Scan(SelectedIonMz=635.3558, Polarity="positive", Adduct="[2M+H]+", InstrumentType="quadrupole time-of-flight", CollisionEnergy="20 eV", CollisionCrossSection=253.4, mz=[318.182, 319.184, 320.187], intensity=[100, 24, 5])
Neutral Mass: 317.1739
Formula: C17H23N3O3
